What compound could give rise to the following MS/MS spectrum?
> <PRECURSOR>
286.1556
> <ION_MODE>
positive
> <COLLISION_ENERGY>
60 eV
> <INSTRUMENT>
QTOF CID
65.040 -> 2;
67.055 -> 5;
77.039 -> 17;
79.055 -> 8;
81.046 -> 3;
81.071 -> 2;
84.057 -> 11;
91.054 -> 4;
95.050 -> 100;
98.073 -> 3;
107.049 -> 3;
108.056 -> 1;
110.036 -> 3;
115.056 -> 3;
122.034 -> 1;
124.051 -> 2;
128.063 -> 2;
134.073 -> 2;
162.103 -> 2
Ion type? [M+H]+
What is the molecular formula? C16H19N3O2
Molecular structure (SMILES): Cc1ccc(Cn2nccc2NC(=O)CC2C=CCC2)o1
